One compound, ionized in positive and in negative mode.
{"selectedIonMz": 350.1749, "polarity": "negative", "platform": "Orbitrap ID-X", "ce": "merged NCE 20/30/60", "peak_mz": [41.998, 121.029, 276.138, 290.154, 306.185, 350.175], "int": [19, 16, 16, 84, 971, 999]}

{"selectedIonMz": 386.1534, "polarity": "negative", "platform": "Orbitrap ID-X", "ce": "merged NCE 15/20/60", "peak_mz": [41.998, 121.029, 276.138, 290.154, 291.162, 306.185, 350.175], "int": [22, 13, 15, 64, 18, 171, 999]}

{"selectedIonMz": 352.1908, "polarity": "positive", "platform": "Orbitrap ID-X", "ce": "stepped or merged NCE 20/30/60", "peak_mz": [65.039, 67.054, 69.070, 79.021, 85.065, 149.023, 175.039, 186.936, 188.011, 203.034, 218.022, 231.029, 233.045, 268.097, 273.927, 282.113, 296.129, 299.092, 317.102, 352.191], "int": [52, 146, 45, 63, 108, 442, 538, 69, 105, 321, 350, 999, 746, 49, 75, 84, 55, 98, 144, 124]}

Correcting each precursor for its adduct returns 351.1822 from 350.1749 as [M-H]-, 351.1840 from 386.1534 as [M+Cl]-, 351.1835 from 352.1908 as [M+H]+.
FORMULA	C22H25NO3
FRAGMENTS	from the [M-H]- precursor, 306.185 C21H24NO-; 290.154 C20H20NO-
SMILES	CC1(C)CCC(C)(C)c2cc(NC(=O)c3ccc(C(=O)O)cc3)ccc21
NAME	Tamibarotene
